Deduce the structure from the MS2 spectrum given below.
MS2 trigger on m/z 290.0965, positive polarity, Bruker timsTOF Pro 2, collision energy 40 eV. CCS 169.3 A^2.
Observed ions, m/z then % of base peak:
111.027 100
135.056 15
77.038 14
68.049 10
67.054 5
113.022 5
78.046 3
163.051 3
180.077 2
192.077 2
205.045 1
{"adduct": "[M+H]+", "neutral_mass": "289.0885", "precursor_ion": "C14H16N3O2S+", "fragments": "135.056 C7H7N2O+, 111.027 C6H7S+", "formula": "C14H15N3O2S", "rdbe": "9", "groups": "amide, thiophene, pyrimidine", "smiles": "O=C(NCCc1ccsc1)c1cc(=O)[nH]c(C2CC2)n1"}
